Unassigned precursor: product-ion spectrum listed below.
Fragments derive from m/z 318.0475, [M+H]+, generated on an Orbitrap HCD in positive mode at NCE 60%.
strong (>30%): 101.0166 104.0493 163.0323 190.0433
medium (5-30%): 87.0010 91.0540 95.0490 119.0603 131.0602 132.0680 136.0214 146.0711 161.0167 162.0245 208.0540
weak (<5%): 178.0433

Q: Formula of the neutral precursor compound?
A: C13H11N5OS2
Q: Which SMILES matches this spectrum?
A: O=C(CSc1ncn(-c2ccccc2)n1)Nc1nccs1
